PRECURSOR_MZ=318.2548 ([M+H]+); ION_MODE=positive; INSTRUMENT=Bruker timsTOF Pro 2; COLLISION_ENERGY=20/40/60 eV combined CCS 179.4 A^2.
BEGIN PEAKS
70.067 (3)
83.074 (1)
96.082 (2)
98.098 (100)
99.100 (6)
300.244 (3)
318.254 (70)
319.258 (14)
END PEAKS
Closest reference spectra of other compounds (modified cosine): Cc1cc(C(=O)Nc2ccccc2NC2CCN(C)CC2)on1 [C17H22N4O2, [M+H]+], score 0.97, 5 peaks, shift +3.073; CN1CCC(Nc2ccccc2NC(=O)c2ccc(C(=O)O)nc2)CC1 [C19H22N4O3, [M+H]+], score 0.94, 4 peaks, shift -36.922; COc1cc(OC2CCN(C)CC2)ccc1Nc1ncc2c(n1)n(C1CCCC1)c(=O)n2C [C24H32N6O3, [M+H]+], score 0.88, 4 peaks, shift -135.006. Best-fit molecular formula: C19H31N3O. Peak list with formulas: 98.098 C6H12N+; 70.067 C4H8N+. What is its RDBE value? 6. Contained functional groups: amide, tertiary amine, aniline nitrogen, benzene ring, piperidine. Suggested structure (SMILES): CC(C)C(C)CC(=O)Nc1ccccc1NC1CCN(C)CC1. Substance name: 3,4-dimethyl-N-{2-[(1-methylpiperidin-4-yl)amino]phenyl}pentanamide.
